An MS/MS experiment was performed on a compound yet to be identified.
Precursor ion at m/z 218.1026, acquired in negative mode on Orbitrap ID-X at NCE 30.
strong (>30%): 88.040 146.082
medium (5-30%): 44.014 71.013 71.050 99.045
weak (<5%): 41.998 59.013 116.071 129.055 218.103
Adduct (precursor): [M-H]-
What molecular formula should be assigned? C9H17NO5
Please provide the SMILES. CC(C)(CO)C(O)C(=O)NCCC(=O)O
Which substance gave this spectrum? pantothenic acid
Known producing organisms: Caenorhabditis elegans
